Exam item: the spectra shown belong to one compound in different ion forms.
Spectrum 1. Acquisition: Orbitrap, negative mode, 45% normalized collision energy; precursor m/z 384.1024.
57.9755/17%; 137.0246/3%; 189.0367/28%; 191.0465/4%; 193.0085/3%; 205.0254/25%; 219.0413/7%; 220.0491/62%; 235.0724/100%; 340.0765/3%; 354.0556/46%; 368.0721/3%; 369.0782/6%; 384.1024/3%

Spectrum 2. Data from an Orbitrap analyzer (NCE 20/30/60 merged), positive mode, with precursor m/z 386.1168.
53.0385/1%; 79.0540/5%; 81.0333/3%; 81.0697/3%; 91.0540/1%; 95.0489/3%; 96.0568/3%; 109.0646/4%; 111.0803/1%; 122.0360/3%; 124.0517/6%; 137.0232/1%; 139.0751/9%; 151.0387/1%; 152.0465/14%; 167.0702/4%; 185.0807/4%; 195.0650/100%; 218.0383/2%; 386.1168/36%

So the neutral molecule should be 385.1097 from 384.1024 as [M-H]-, 385.1095 from 386.1168 as [M+H]+.
Question: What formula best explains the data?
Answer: C19H19N3O4S
Question: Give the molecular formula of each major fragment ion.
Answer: from the [M+H]+ precursor, 195.0650 C10H11O4+, 167.0702 C9H11O3+, 139.0751 C8H11O2+, 124.0517 C7H8O2+, 79.0540 C6H7+
Question: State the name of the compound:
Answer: N-(5-benzyl-1,3,4-thiadiazol-2-yl)-3,4,5-trimethoxybenzamide
Question: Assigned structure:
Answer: COc1cc(C(=O)Nc2nnc(Cc3ccccc3)s2)cc(OC)c1OC
